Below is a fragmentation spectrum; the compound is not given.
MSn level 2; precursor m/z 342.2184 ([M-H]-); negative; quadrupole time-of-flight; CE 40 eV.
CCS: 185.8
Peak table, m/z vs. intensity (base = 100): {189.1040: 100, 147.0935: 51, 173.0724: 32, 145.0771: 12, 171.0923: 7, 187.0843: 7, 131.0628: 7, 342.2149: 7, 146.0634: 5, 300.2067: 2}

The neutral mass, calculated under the [M-H]- assumption, is 342.2184 + 1.0073 = 343.2257 Da.
18 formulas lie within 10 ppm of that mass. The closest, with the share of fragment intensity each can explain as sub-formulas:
C20H29N3O2 -0.9 ppm, 95%
C15H30ClN7 +1.6 ppm, 88%
C16H25N9 +6.9 ppm, 95%
Fragments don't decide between C20H29N3O2 and C16H25N9 here. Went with C20H29N3O2 (-0.9 ppm, RDBE 8).
Sub-formulas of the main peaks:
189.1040 C11H13N2O-, loss of C9H15NO
173.0724 C10H9N2O-, loss of C10H19NO
171.0923 C11H11N2-, loss of C9H17NO2
147.0935 C9H11N2-, loss of C11H17NO2
145.0771 C9H9N2-, loss of C11H19NO2
Structural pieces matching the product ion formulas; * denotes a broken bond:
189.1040 *N1CCc2c(cccc2NC(C)=O)C1
147.0935 *Nc1cccc2c1CCN(*)C2
145.0771 *Nc1cccc2c1CCN(*)C2
Output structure C1Cc2c(cccc2NC(C)=O)CN1C(=O)NC1CCCCCCC1, formula C20H29N3O2.
